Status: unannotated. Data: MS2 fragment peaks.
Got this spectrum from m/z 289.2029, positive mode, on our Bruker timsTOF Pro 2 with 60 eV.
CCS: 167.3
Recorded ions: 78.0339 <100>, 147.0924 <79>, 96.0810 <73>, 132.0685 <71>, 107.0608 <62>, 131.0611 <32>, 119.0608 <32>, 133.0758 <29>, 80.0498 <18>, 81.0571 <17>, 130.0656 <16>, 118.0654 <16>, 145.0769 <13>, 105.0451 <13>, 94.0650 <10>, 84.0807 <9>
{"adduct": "[M+H]+", "neutral_mass": "288.1950", "formula": "C16H24N4O", "rdbe": "7", "groups": "amide; tertiary amine; pyridine; pyrrolidine", "name": "N-cyclopropyl-N-methyl-2-(3-{[(pyridin-2-yl)amino]methyl}pyrrolidin-1-yl)acetamide", "smiles": "C(C(=O)N(C)C1CC1)N1CCC(CNc2ccccn2)C1"}
